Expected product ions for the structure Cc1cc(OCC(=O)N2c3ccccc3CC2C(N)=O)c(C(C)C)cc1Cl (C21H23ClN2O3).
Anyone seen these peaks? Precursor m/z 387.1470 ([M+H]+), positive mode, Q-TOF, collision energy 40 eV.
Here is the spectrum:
intense (over 30%): 197.073 [C11H14ClO+]; 169.042 [C9H10ClO+]; 130.066 [C9H8N+]; 118.066 [C8H8N+]. moderate (5 to 30%): 159.068; 157.043 [C8H10ClO+]; 155.026 [C8H8ClO+]; 139.032 [C8H8Cl+]. faint (up to 5%): 182.049 [C10H11ClO+]; 162.103; 161.085; 155.020; 141.045 [C9H5N2+]; 132.081 [C9H10N+]; 127.030 [C8H3N2+]; 91.055 [C7H7+].
CCS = 199.0
